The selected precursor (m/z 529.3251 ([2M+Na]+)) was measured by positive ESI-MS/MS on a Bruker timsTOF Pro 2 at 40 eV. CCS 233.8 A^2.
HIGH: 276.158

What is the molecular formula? C14H23NO3
Total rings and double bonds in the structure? 4
